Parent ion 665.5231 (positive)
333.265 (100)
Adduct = [2M+H]+
Neutral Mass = 332.2576
Formula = C19H32N4O
Precursor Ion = C38H65N8O2+
Instrument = Bruker timsTOF Pro 2
Collision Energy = 20 eV
Ccs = 272.9
